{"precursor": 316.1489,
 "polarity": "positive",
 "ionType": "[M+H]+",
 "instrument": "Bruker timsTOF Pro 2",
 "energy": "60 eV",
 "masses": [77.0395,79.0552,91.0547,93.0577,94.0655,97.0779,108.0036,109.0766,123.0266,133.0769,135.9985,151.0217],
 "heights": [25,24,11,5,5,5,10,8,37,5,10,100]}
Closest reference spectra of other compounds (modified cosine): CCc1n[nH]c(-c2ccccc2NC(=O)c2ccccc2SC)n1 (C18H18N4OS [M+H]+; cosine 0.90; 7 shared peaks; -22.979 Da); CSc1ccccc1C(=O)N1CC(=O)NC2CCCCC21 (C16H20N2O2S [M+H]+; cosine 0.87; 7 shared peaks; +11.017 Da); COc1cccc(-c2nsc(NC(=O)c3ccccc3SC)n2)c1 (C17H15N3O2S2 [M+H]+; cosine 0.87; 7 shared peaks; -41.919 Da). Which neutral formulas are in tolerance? C17H21N3OS (+3.5 ppm), C19H19F2NO (-5.9 ppm), C18H22NO2P (+8.9 ppm); 34 CHNOPSFCl formulas within 10 ppm. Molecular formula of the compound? C17H21N3OS. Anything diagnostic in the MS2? 77.0395 = phenyl. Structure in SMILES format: CSc1ccccc1C(=O)N1CCCC1c1c(C)n[nH]c1C. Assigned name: 3,5-dimethyl-4-{1-[2-(methylsulfanyl)benzoyl]pyrrolidin-2-yl}-1H-pyrazole.
